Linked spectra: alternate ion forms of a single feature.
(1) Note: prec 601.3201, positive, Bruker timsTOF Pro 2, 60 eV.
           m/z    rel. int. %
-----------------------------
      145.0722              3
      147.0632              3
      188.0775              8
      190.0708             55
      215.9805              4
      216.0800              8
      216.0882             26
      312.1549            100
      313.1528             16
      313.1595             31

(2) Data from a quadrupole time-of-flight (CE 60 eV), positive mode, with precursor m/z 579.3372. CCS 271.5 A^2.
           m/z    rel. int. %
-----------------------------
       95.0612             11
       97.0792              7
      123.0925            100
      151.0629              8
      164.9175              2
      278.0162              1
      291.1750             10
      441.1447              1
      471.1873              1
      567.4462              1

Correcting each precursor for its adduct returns 289.1654 from 601.3201 as [2M+Na]+, 289.1650 from 579.3372 as [2M+H]+.
formula	C13H19N7O
fragments	from the [2M+H]+ precursor, 151.0629 C6H7N4O+; 123.0925 C7H11N2+; 95.0612 C5H7N2+
name	N-[1-(1-ethyl-1H-imidazol-2-yl)ethyl]-4H,5H,6H,7H-[1,2,4]triazolo[1,5-a]pyrimidine-2-carboxamide
smiles	CCn1ccnc1C(C)NC(=O)c1nc2n(n1)CCCN2
